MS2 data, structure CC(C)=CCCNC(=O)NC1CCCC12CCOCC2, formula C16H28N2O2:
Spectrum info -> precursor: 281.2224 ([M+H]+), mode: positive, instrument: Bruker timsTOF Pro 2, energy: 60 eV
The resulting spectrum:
65.0399   0.04
67.0553   0.21
77.0392   0.53
79.0548   0.30
80.0627   0.04
81.0705   0.10
83.0866   0.02
84.0823   0.02
91.0547   0.33
93.0702   0.40
95.0861   1.00
105.0703   0.04
107.0852   0.02
Collision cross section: 169.2
